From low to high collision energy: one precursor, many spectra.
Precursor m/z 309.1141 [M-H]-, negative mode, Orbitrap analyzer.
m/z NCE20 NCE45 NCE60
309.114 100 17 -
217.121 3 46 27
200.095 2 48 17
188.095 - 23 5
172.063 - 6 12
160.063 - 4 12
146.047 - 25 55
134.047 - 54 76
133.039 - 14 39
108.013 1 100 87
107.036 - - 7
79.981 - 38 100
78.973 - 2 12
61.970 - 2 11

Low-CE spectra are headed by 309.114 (C12H17N6O2S-); high-CE spectra are headed by 79.981 (H2NO2S-).
1. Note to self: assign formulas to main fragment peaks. 217.121 C10H13N6-, 200.095 C10H10N5-, 188.095 C9H10N5-, 172.063 C8H6N5-, 160.063 C7H6N5-, 146.047 C6H4N5-, 134.047 C5H4N5-, 133.039 C5H3N5-
2. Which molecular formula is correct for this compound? C12H18N6O2S
3. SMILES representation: CCS(=O)(=O)NC1CCN(c2ncnc3nc[nH]c23)CC1
